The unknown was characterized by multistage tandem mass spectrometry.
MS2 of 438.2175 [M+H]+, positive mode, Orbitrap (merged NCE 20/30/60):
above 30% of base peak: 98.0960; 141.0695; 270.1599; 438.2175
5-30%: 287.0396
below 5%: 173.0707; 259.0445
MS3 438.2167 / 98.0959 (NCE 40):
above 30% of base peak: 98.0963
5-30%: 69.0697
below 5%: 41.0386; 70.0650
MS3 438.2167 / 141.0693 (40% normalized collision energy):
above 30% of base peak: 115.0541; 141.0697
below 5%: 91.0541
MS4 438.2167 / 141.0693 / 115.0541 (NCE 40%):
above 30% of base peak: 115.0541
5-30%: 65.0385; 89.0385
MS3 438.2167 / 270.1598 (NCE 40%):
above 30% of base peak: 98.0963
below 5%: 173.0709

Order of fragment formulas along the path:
C28H28N3O2+, minus C22H16N2O2 gives C6H12N+
C28H28N3O2+, minus C17H19N3O2 gives C11H9+, minus C2H2 gives C9H7+
C28H28N3O2+, minus C12H8O gives C16H20N3O+
Candidate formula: C28H27N3O2
Structure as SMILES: O=C(Cc1cccc2ccccc12)N1CCC(Cn2nc(-c3ccccc3)ccc2=O)CC1
